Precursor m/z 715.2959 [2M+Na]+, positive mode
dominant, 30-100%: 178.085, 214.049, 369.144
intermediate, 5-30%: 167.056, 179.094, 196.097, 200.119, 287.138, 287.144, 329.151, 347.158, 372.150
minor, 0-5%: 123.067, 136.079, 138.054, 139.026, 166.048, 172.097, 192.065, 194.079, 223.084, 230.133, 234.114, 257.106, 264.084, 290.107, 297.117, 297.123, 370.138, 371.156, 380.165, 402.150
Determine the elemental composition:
C18H22N2O5
Assign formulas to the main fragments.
297.123 C17H17N2O3+, 287.138 C16H19N2O3+, 214.049 C10H9NNaO3+, 196.097 C10H14NO3+, 178.085 C8H13NNaO2+
What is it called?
3-[2-(2-cyanophenoxy)-N-[(oxolan-2-yl)methyl]propanamido]propanoic acid
SMILES:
CC(Oc1ccccc1C#N)C(=O)N(CCC(=O)O)CC1CCCO1
Instrument:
Bruker timsTOF Pro 2
CE:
60 eV
CCS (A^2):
256.6
